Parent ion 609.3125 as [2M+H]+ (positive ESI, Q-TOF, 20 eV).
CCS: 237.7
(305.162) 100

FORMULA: C15H20N4O3
FRAGMENTS: 305.162 C15H21N4O3+
